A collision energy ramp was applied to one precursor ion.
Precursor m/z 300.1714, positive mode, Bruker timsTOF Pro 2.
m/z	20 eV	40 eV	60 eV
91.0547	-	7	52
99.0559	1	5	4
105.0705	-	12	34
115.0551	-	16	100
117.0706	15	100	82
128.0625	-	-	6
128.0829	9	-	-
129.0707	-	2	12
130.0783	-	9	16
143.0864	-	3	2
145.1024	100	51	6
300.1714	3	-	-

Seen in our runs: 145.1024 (C11H13+) tops the low-energy scan, 115.0551 (C9H7+) tops the high-energy scan.
ADDUCT: [M+H]+
FRAGMENTS: 145.1024 C11H13+, 130.0783 C10H10+, 129.0707 C10H9+, 117.0706 C9H9+, 115.0551 C9H7+, 105.0705 C8H9+, 91.0547 C7H7+
FORMULA: C17H21N3O2
SMILES: CCc1nnc(CNC(=O)C2(c3ccccc3C)CCC2)o1
